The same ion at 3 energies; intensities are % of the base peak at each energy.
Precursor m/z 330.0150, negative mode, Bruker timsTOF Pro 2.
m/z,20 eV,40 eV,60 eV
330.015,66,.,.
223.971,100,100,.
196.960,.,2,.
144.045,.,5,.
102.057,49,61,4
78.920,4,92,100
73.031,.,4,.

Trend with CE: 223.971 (C9H7BrNO-) dominant early, 78.920 (Br-) dominant late.
Q: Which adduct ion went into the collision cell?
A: [M-H]-
Q: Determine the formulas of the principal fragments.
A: 223.971 C9H7BrNO-; 102.057 C4H8NO2-; 78.920 Br-
Q: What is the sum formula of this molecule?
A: C13H15BrFNO3
Q: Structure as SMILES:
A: CC(CNC(=O)CCc1ccc(Br)cc1F)C(=O)O
Q: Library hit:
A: 3-[3-(4-bromo-2-fluorophenyl)propanamido]-2-methylpropanoic acid
